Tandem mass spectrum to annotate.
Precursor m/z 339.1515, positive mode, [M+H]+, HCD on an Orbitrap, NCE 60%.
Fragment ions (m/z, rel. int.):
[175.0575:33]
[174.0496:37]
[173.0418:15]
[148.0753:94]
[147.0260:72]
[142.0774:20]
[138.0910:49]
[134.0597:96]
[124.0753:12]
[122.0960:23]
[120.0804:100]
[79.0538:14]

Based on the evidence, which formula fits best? C20H22N2OS. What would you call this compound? N-[1-(1-Benzothiophen-3-yl)propan-2-yl]-3-(dimethylamino)benzamide. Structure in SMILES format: CC(Cc1csc2ccccc12)NC(=O)c1cccc(N(C)C)c1.
